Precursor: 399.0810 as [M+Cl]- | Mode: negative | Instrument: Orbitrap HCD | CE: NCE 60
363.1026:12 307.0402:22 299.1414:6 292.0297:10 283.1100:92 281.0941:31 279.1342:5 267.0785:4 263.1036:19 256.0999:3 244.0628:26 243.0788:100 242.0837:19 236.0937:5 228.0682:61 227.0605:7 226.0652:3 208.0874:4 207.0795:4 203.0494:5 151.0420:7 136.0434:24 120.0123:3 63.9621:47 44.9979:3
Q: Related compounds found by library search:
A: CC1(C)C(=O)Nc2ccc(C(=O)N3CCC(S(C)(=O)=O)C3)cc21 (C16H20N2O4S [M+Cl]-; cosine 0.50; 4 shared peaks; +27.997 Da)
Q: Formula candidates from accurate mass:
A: C15H17FN6O2S (-0.5 ppm), C14H27ClF2O2S2 (+1.9 ppm), C9H23Cl2FN8S (-3.2 ppm); 61 CHNOPSFCl formulas within 5 ppm
Q: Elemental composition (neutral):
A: C15H17FN6O2S
Q: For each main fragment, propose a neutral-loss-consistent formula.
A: 228.0682 C11H7FN5-; 151.0420 C6H4FN4-; 136.0434 C4H10NO2S-; 120.0123 C3H6NO2S-; 63.9621 O2S-
Q: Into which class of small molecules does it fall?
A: Pyridines and derivatives / Bipyridines and oligopyridines
Q: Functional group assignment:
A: sulfonamide, pyridine, aryl fluoride
Q: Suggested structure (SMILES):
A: CC(C)(C)NS(=O)(=O)c1cncc(-c2cc(F)c3nc(N)nn3c2)c1
